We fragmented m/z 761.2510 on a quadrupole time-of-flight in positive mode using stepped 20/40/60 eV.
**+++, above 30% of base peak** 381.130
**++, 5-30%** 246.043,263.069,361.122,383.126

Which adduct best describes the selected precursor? [2M+H]+. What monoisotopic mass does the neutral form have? 380.1215. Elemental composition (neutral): C18H19ClF2N4O.
